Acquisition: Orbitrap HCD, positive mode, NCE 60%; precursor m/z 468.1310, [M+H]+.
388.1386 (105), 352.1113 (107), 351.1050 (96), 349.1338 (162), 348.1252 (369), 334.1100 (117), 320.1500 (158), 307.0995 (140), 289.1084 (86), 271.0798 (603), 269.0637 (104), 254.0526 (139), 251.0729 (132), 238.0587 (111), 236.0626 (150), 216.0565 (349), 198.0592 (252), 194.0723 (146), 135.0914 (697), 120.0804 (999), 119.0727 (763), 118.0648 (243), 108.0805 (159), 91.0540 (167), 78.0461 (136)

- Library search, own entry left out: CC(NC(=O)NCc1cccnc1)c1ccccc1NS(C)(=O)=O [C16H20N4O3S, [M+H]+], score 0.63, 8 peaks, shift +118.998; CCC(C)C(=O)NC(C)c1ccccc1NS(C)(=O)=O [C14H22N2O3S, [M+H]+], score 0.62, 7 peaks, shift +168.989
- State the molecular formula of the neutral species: C20H20F3N5O3S
- Signature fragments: 91.0540 = benzyl/tropylium
- Notes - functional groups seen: phenol; aniline nitrogen; sulfonamide; benzene ring; pyrimidine; trifluoromethyl
- Enter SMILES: CN(c1cccc(CNc2nc(Nc3ccc(O)cc3)ncc2C(F)(F)F)c1)S(C)(=O)=O
